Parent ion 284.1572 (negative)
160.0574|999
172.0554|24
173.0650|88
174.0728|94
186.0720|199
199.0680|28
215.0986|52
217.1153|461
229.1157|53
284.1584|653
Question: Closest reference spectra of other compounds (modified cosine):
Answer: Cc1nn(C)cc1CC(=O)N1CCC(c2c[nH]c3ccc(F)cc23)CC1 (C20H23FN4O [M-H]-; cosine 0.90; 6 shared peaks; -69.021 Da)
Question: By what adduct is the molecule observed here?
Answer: [M-H]-
Question: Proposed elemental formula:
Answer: C17H20FN3
Question: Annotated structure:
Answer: N#CCCCN1CCC(c2c[nH]c3cc(F)ccc23)CC1
Question: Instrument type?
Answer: Bruker timsTOF Pro 2
Question: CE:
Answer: 40 eV
Question: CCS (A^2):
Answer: 174.7
